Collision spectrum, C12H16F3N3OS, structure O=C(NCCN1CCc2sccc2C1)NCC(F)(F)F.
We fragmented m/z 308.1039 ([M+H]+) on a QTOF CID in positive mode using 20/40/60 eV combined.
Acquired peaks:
Tall (over 30%): [169.059; 183.095; 198.085; 308.104]
Medium (5 to 30%): [73.076; 99.056; 106.010; 166.069]
Short (up to 5%): [140.053; 185.093]
Ion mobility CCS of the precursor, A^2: 165.1
